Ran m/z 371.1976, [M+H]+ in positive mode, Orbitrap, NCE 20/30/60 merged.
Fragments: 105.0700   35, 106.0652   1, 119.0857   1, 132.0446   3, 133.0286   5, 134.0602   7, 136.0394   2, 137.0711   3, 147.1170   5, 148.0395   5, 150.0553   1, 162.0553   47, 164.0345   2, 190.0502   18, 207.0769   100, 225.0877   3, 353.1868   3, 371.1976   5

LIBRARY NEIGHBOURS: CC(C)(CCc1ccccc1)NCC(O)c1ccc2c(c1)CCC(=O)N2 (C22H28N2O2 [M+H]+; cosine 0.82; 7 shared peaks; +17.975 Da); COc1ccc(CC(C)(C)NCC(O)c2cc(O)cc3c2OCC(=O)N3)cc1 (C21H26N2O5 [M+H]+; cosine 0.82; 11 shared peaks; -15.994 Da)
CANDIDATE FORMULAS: C21H32ClFS (+1.6 ppm), C21H26N2O4 (+2.9 ppm), C21H26F4O (-4.5 ppm); 30 CHNOPSFCl formulas within 5 ppm
FORMULA: C21H26N2O4
PRECURSOR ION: C21H27N2O4+
CLASS: Benzoxazinones
SMILES: Cc1ccccc1CC(C)(C)NCC(O)c1ccc(O)c2c1OCC(=O)N2
